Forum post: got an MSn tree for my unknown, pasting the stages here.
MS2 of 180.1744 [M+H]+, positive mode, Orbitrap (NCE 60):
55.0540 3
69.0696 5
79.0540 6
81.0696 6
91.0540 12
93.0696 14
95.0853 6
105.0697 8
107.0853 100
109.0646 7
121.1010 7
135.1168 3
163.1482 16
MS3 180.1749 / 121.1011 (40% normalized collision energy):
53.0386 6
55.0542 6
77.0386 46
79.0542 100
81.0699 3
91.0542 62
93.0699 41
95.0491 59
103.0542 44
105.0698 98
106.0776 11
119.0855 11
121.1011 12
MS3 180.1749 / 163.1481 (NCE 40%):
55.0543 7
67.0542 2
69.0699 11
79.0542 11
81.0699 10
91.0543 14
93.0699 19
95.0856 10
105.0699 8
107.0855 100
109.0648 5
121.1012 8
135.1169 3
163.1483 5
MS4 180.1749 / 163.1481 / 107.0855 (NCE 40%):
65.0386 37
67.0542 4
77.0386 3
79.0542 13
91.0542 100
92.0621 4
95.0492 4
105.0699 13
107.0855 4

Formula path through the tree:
C12H22N+, minus C3H9N gives C9H13+
C12H22N+, minus H3N gives C12H19+, minus C4H8 gives C8H11+
Elemental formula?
C12H21N
What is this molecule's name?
Memantine
Best-matching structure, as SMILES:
C1C2(C)CC3CC(C)(C2)CC1(N)C3
